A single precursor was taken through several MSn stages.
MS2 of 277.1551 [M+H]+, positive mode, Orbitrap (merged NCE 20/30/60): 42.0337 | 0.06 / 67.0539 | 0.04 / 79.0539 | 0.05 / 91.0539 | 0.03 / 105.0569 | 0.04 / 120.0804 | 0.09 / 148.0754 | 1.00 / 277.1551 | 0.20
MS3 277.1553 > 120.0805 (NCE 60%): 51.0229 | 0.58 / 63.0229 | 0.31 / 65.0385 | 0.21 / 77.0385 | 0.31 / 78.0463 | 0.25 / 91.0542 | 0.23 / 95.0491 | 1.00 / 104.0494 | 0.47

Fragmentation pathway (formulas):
C15H21N2O3+ -(C7H11NO3)-> C8H10N+
Formula: C15H20N2O3
Smiles: CN(C)c1ccc(C(=O)N2CCC(C(=O)O)CC2)cc1
